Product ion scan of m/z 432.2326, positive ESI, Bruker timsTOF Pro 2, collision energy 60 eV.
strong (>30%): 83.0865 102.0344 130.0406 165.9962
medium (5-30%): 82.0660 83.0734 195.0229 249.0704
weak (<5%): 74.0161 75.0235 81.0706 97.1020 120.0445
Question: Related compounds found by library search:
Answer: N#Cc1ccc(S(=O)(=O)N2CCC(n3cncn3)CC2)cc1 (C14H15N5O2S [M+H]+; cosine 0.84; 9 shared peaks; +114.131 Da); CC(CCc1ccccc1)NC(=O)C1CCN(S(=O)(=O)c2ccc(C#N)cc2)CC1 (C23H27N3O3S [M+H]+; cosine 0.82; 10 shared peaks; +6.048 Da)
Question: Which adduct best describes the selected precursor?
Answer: [M+H]+
Question: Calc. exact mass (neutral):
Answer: 431.2243
Question: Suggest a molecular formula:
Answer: C23H33N3O3S
Question: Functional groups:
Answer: amide, nitrile, sulfonamide, benzene ring, piperidine
Question: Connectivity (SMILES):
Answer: CC1(C)CC(NC(=O)C2CCN(S(=O)(=O)c3ccc(C#N)cc3)CC2)CC(C)(C)C1
Question: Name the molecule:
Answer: 1-(4-cyanobenzenesulfonyl)-N-(3,3,5,5-tetramethylcyclohexyl)piperidine-4-carboxamide
